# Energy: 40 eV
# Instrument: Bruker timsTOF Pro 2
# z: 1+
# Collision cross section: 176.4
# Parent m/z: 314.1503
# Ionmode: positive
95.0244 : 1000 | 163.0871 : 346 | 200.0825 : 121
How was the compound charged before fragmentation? [M+H]+
Which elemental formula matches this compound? C17H19N3O3
Write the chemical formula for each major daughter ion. 200.0825 C11H10N3O+; 163.0871 C9H11N2O+; 95.0244 C4H3N2O+
What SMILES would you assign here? O=C(O)Cc1cccc(NC(=O)c2ccn(C3CCCC3)n2)c1
